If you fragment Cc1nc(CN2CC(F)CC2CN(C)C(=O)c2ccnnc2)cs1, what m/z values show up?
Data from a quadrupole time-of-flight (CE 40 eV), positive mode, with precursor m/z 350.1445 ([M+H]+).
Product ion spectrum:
mass=70.9953, height=13 | mass=81.0451, height=3 "C4H5N2+" | mass=112.0219, height=100 "C5H6NS+" | mass=125.0715, height=4 | mass=179.0642, height=3 "C9H11N2S+" | mass=191.0643, height=16 "C10H11N2S+" | mass=192.0633, height=5 | mass=213.0858, height=4 "C10H14FN2S+"
